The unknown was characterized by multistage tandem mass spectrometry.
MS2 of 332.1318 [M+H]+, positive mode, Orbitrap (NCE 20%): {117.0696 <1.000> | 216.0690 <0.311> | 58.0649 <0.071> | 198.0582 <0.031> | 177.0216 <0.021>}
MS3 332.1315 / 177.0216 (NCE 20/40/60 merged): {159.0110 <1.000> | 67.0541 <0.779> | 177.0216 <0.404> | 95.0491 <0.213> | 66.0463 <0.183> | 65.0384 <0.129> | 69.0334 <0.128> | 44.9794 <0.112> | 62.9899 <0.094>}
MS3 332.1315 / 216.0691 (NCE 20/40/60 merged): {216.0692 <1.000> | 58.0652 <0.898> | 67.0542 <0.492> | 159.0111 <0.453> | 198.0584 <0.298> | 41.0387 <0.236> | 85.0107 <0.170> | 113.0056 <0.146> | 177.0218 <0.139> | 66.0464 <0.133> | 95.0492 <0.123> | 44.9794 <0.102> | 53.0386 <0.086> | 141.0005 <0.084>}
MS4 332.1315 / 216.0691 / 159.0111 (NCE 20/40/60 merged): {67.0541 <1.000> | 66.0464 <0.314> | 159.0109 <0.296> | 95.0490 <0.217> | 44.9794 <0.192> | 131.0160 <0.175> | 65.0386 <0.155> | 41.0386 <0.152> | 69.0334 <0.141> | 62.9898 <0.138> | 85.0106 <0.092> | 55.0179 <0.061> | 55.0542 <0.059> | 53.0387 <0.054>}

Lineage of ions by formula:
C18H22NO3S+, minus C9H8 gives C9H14NO3S+, minus C3H7N gives C6H7O3S+
{"formula": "C18H21NO3S", "smiles": "C=CCN(C(=O)CC1C=CS(=O)(=O)C1)C1CCc2ccccc21"}
